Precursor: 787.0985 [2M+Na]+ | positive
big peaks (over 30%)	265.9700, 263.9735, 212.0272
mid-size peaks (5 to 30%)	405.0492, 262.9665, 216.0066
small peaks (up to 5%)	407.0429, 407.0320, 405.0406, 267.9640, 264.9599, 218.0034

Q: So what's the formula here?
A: C20H15ClN2O2S
Q: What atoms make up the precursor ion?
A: C40H30Cl2N4NaO4S2+
Q: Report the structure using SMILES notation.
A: O=S(Cc1nc(-c2ccccc2Cl)no1)Cc1cccc2ccccc12
Q: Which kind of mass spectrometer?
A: Bruker timsTOF Pro 2
Q: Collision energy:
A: 60 eV
Q: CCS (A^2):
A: 257.5
